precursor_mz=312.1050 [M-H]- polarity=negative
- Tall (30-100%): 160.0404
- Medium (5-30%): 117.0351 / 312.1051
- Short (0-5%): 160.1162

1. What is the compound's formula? C18H16FNO3
2. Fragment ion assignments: 160.0404 C9H6NO2-, 117.0351 C8H5O-
3. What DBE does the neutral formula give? 11
4. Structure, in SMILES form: c1(C(=O)NCC(CO)c2ccc(F)cc2)coc2ccccc12
5. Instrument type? Bruker timsTOF Pro 2
6. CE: stepped 20/40/60 eV
7. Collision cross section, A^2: 173.6
